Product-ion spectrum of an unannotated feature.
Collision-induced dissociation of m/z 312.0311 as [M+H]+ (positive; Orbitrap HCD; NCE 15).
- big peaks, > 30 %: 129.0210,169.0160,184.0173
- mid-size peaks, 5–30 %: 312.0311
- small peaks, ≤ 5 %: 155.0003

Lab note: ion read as [M+H]+, so M = 312.0311 - 1.0073 = 311.0238 Da.
My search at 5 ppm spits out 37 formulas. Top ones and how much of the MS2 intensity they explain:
C13H7F2NO6 -1.0 ppm, 100%
C11H10ClN5O2S -1.8 ppm, 100%
C16H6FNO5 +2.6 ppm, 100%
C13H11Cl2N3O2 +3.2 ppm, 100%
C12H5N7O2S +4.1 ppm, 100%
Peak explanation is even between C11H10ClN5O2S and C13H7F2NO6. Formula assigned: C11H10ClN5O2S (-1.8 ppm, RDBE 9).
The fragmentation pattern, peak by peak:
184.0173 C6H6N3O2S+, loss of C5H5ClN2
169.0160 C7H6ClN2O+, loss of C4H5N3OS
155.0003 C6H4ClN2O+, loss of C5H7N3OS
129.0210 C5H6ClN2+, loss of C6H5N3O2S
Fragmentation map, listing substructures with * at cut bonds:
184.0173 *C(=O)CSc1nc(=O)c(C)n[nH]1
169.0160 *CC(=O)Nc1ccc(Cl)cn1
155.0003 *C(=O)Nc1ccc(Cl)cn1
129.0210 *Nc1ccc(Cl)cn1
Correct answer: Cc1n[nH]c(SCC(=O)Nc2ccc(Cl)cn2)nc1=O with formula C11H10ClN5O2S
